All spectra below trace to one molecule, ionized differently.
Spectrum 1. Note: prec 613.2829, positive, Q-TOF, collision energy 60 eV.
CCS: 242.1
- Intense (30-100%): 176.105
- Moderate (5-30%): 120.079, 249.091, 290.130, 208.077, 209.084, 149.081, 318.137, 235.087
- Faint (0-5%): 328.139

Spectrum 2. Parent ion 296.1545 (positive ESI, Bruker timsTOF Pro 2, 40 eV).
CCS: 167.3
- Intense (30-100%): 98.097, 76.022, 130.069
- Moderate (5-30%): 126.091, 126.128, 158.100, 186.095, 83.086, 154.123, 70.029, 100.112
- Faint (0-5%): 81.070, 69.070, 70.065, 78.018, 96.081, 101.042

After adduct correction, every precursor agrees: 295.1468 from 613.2829 as [2M+Na]+, 295.1472 from 296.1545 as [M+H]+.
formula	C13H21N5OS
fragments	from the [2M+Na]+ precursor, 318.137 C13H21N5NaOS+; 208.077 C9H15NNaOS+; 176.105 C9H15NNaO+; 120.079 C6H11NNa+
smiles	O=C(C(C)Sc1nnnn1CC=C)N1CCCCCC1
